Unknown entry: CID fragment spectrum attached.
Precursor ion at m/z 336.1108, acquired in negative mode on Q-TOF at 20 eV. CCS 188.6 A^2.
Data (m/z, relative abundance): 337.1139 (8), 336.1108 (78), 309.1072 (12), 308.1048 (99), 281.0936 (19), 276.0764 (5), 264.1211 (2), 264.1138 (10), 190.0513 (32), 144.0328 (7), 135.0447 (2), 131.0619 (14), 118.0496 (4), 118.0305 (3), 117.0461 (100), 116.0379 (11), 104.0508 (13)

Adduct [M-H]- -> M = 336.1108 + 1.0073 = 337.1181 Da
Mass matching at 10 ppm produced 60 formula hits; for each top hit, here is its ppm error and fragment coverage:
C17H15N5O3 +1.7 ppm, 94%
C11H16N9O2P +4.8 ppm, 94%
C12H15F4N5O2 +5.6 ppm, 94%
Fragment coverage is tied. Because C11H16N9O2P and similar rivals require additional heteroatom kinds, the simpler C17H15N5O3 is chosen (+1.7 ppm; RDBE 13).
Sub-formulas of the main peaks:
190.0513 C10H8NO3-, loss of C7H6N4
118.0305 C7H4NO-, loss of C10H10N4O2
104.0508 C7H6N-, loss of C10H8N4O3
Give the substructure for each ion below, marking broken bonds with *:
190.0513 *C(=O)NCc1ccc(C(=O)OC)cc1
118.0305 *NC(=O)c1ccc(*)cc1
104.0508 *NCc1ccc(*)cc1
The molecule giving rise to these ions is COC(=O)c1ccc(CNC(=O)c2ccc(-n3cnnn3)cc2)cc1 (C17H15N5O3).
